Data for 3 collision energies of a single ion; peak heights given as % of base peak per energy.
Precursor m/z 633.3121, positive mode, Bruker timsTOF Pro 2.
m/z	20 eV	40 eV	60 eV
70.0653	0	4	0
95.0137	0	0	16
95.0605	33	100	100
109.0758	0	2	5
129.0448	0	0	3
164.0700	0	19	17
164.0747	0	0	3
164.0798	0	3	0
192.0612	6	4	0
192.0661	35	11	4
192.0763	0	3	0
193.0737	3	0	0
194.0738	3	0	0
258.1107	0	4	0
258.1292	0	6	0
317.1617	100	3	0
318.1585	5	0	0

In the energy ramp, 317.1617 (C16H21N4O3+) starts as the base peak and 95.0605 (C5H7N2+) ends as it.
{"adduct": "[2M+H]+", "formula": "C16H20N4O3", "smiles": "CN(Cc1cnn(C)c1)C(=O)C1CCCN1C(=O)c1ccco1"}
